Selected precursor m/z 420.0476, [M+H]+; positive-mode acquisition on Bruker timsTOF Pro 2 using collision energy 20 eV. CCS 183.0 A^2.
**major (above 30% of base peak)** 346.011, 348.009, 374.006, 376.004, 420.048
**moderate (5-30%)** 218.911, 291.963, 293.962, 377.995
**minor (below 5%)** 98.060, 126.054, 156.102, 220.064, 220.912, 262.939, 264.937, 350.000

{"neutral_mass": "419.0402", "precursor_ion": "C16H23BrNO5S+", "fragments": "374.006 C14H17BrNO4S+, 346.011 C13H17BrNO3S+, 291.963 C9H11BrNO3S+", "neutral_losses": "C2H6O (ethanol) to 374.006; C3H6O2 (C3H6O2 (methyl acetate or propionic acid)) to 346.011", "formula": "C16H22BrNO5S", "rdbe": "6", "groups": "ester, sulfonamide, benzene ring, piperidine, aryl bromide", "smiles": "CCOC(=O)C1CCN(S(=O)(=O)c2cc(Br)ccc2OCC)CC1"}
